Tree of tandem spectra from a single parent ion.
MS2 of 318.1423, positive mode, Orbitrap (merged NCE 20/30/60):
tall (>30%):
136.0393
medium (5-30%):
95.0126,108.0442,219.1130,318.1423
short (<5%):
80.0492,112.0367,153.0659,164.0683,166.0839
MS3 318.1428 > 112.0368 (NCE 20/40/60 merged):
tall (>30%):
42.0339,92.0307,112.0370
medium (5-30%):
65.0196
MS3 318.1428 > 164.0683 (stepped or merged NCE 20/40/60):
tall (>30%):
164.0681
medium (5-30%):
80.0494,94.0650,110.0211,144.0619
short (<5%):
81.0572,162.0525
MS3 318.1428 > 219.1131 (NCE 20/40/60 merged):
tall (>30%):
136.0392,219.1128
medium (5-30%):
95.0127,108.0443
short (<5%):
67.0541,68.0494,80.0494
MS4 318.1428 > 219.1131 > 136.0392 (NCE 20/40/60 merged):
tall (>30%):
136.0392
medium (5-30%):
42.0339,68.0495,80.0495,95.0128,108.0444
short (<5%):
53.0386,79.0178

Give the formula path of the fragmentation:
C14H19F3N3O2+ -(C11H14N2O2)-> C3H5F3N+
C14H19F3N3O2+ -(C7H10N2O2)-> C7H9F3N+
C14H19F3N3O2+ -(C2H4F3N)-> C12H15N2O2+ -(C5H9N)-> C7H6NO2+
{"adduct": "[M+H]+", "formula": "C14H18F3N3O2", "smiles": "Cn1cc(C(=O)NC2CCN(CC(F)(F)F)CC2)ccc1=O"}
